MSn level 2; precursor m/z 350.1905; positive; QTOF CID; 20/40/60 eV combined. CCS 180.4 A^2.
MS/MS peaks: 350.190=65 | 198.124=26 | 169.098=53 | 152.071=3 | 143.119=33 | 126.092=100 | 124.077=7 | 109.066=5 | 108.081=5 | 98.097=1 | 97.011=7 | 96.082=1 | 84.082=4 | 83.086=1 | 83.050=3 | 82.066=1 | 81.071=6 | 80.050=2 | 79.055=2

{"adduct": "[M+H]+", "neutral_mass": "349.1824", "fragments": "198.124 C9H16N3O2+, 169.098 C8H13N2O2+, 143.119 C7H15N2O+, 126.092 C7H12NO+, 124.077 C7H10NO+", "formula": "C18H27N3O2S", "rdbe": "7", "smiles": "NC(=O)CC1CCCN(C(=O)NCC2(c3cccs3)CCCC2)C1", "name": "3-(carbamoylmethyl)-N-{[1-(thiophen-2-yl)cyclopentyl]methyl}piperidine-1-carboxamide"}
